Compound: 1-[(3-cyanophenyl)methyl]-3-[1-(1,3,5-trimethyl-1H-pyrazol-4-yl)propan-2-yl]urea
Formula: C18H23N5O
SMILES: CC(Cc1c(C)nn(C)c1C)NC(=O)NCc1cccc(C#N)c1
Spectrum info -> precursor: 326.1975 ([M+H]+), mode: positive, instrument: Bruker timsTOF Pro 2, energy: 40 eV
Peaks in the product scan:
strong (>30%): 151.124
medium (5-30%): 123.092 194.129 109.077
weak (<5%): 116.050 95.073 136.100 111.093
Ion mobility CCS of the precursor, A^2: 170.8
